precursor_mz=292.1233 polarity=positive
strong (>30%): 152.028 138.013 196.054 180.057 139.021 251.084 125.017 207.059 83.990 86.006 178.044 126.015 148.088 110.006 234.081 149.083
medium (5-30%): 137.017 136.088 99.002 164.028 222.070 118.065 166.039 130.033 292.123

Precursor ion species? [M+H]+. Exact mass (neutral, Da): 291.1154. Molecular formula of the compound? C13H17N5OS. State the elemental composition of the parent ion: C13H18N5OS+. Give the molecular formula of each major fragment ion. 251.084 C10H13N5OS+, 125.017 C5H5N2S+, 110.006 C5H4NS+, 86.006 C3H4NS+, 83.990 C3H2NS+. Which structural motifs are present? morpholine, thiazole. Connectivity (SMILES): N1(c2nc(-c3nnc4n3CCCC4)cs2)CCOCC1. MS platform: Bruker timsTOF Pro 2. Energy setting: 60 eV. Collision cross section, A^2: 167.2.
